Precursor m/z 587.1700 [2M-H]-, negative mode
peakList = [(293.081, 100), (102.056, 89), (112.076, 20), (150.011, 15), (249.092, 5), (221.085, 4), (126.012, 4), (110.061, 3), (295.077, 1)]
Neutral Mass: 294.0884
Formula: C13H15ClN4O2
Smiles: CC(C(=O)O)N(C)Cc1cn(-c2ccc(Cl)cc2)nn1
Instrument: Bruker timsTOF Pro 2
Collision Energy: 40 eV
Ccs: 226.5
